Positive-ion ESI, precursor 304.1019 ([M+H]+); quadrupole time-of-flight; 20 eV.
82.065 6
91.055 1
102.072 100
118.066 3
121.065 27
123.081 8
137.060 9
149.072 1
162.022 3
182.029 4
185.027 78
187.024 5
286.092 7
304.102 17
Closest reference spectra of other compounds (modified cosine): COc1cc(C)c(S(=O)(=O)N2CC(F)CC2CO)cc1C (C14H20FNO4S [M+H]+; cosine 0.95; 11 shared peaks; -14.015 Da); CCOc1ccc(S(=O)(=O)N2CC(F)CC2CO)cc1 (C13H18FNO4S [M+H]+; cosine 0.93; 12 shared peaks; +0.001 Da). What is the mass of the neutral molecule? 303.0941. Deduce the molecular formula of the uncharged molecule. C13H18FNO4S. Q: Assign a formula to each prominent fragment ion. 185.027 C8H9O3S+; 121.065 C8H9O+; 102.072 C5H9FN+. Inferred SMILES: Cc1cc(OC)ccc1S(=O)(=O)N1CC(F)CC1CO.
